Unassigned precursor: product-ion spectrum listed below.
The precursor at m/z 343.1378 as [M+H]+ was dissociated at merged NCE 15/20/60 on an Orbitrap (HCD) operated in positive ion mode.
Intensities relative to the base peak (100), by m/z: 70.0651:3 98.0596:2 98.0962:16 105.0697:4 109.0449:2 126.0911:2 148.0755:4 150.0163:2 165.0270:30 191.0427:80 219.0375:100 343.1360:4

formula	C15H17F3N4O2
smiles	CC(C(=O)NC1(C#N)CCCCC1)n1nc(C(F)(F)F)ccc1=O
